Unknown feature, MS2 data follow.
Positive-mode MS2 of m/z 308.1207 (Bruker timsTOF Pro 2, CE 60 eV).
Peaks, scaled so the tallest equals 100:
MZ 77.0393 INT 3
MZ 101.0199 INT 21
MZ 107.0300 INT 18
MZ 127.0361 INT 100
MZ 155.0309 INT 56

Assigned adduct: [M+H]+. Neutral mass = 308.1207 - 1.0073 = 307.1134 Da.
formula_candidates=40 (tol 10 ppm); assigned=C15H15F2N3O2; error=+0.6 ppm; rdbe=9
Interpretation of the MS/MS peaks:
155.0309 C8H5F2O+, loss of C7H11N3O
127.0361 C7H5F2+, loss of C8H11N3O2
Match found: C15H15F2N3O2 / Cc1noc(C2CCN(C(=O)c3cc(C)c(F)cc3F)C2)n1
